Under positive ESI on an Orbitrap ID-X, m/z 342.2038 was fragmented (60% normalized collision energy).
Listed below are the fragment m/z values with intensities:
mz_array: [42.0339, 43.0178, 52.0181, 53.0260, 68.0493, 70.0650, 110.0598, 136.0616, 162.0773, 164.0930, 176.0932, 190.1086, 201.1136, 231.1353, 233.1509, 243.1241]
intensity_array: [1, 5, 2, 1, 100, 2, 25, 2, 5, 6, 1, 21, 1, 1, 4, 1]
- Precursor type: [M+H]+
- Candidate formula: C17H23N7O
- Elucidated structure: CCn1cnc2c(N3CCN(Cc4c(C)noc4C)CC3)ncnc21
